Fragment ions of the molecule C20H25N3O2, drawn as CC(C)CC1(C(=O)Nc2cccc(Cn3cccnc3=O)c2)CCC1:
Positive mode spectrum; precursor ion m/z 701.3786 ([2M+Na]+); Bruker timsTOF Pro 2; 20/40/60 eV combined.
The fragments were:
low (0-5%): 128.072 | mid (5-30%): 334.153 [C18H21N3NaO2+] | high (30-100%): 362.184 [C20H25N3NaO2+]
